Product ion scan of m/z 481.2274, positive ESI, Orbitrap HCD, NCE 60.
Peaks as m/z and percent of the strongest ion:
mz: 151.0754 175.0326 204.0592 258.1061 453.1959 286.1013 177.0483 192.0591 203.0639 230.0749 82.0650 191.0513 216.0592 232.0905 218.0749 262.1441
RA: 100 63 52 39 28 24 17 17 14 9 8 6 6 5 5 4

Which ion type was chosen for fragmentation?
[M+H]+
Exact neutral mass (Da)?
480.2195
What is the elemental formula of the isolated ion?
C26H33N4O3S+
Assigned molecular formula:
C26H32N4O3S
What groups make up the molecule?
amide; methoxy; aniline nitrogen; benzene ring; piperidine; thiophene; pyrimidine
Structure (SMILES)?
COc1cc(CNC(=O)C2CCN(c3nc(C4CCC4)nc4csc(C)c34)CC2)cc(OC)c1
Which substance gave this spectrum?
1-{2-CYCLOBUTYL-5-METHYLTHIENO[3,4-D]PYRIMIDIN-4-YL}-N-[(3,5-DIMETHOXYPHENYL)METHYL]PIPERIDINE-4-CARBOXAMIDE
